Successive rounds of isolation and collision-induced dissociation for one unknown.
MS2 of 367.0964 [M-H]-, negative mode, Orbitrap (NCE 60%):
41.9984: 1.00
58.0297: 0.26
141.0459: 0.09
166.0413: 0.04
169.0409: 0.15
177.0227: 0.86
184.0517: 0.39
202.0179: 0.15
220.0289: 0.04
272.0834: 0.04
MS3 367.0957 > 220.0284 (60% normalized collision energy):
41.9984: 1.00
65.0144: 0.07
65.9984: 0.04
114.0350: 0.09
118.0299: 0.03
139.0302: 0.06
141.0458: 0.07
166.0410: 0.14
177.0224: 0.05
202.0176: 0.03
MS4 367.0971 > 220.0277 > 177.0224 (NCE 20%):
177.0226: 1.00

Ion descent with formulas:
C19H16ClN4O2- -(C9H9NO)-> C10H7ClN3O- -(CHNO)-> C9H6ClN2-
{"formula": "C19H17ClN4O2", "smiles": "c1cccc(-c2[nH]ncc2C(=O)NC(CC(N)=O)c2ccccc2)c1Cl"}
